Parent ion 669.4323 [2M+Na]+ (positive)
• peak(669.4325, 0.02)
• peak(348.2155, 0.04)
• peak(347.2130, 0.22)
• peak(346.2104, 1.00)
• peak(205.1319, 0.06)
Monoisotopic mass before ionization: 323.2209
Formula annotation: C17H29N3O3
For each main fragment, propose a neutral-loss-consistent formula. 346.2104 C17H29N3NaO3+; 205.1319 C10H18N2NaO+
Q: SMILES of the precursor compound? COC1(CNC(=O)N2CCCC2CN(C(C)=O)C2CC2)CCC1
Instrument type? Bruker timsTOF Pro 2
Which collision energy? 20/40/60 eV combined
CCS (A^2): 258.7
